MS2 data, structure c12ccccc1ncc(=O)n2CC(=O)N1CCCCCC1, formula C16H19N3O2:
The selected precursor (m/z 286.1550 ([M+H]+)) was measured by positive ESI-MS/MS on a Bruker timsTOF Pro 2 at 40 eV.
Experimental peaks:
[83.086] 6, [98.098] 36, [100.112] 12, [112.110] 4, [131.062] 66, [132.074] 4, [133.077] 21, [159.054] 5, [161.071] 8, [187.052] 100, [258.157] 3
Ion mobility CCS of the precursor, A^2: 170.2
